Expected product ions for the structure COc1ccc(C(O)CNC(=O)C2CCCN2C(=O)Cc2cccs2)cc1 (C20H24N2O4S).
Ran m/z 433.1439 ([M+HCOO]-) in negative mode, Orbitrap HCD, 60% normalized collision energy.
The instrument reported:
low, below 5%	41.998 [CNO-] 58.029 [C2H4NO-] 84.009 [C3H2NO2-] 94.996 [C5H3S-] 99.056 125.071 [C6H9N2O-] 134.037 [C8H6O2-] 139.051 [C6H7N2O2-] 153.066 [C7H9N2O2-]
mid, 5-30%	113.071 [C5H9N2O-] 122.990 [C6H3OS-] 127.087 [C6H11N2O-] 261.124 [C14H17N2O3-] 263.139 [C14H19N2O3-]
high, above 30% of base peak	44.998 155.082 [C7H11N2O2-]
